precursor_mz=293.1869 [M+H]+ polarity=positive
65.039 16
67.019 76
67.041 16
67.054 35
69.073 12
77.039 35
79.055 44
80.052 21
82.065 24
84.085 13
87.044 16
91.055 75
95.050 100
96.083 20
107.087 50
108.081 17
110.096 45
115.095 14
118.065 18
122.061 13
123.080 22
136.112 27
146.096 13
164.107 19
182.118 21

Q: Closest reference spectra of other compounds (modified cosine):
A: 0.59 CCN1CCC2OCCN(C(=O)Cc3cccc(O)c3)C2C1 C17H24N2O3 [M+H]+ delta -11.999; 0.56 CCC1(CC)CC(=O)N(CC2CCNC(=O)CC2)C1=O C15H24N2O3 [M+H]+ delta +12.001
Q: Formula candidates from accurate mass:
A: C14H29O4P (-2.5 ppm), C16H24N2O3 (+3.2 ppm), C11H25ClN6O (+6.1 ppm), C13H28N2O3S (-8.4 ppm); 14 CHNOPSFCl formulas within 10 ppm
Q: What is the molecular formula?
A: C16H24N2O3
Q: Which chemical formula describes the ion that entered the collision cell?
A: C16H25N2O3+
Q: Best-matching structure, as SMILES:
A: NC(=O)C1CCOC1C1CCN(C(=O)C=C2CCC2)CC1
Q: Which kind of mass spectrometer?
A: Bruker timsTOF Pro 2
Q: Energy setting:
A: 60 eV
Q: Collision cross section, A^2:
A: 169.3
